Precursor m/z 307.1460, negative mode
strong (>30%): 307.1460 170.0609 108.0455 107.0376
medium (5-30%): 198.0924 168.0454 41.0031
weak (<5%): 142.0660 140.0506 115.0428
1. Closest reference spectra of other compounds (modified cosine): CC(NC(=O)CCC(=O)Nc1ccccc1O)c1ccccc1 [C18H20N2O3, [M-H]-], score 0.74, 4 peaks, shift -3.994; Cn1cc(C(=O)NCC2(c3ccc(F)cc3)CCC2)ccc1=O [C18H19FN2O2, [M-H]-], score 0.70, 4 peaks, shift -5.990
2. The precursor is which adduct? [M-H]-
3. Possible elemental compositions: C16H21FN2O3 (-1.1 ppm), C19H20N2O2 (+2.6 ppm), C11H21F5N2O2 (+3.1 ppm), C13H22F2N2O4 (-4.8 ppm); 15 CHNOPSFCl formulas within 5 ppm
4. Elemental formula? C19H20N2O2
5. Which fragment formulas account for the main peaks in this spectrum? 170.0609 C11H8NO-; 108.0455 C6H6NO-; 107.0376 C6H5NO-
6. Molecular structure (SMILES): CCOc1ccccc1NC(=O)CCc1cccc2[nH]ccc12
7. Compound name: N-(2-ETHOXYPHENYL)-3-(1H-INDOL-4-YL)PROPANAMIDE
8. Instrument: Orbitrap ID-X, MSn scans merged into one pseudo-MS2
9. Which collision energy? merged NCE 20/40/45/60
